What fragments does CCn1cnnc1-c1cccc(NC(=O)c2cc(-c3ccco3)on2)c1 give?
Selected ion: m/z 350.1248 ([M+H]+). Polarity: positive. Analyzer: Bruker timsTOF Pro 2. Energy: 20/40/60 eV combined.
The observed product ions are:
| Product m/z | intensity |
| ---: | ---: |
| 95.0132 | 5 |
| 132.0538 | 4 |
| 145.0401 | 13 |
| 160.0510 | 7 |
| 187.0621 | 72 |
| 188.1063 | 15 |
| 215.0934 | 58 |
| 350.1259 | 100 |
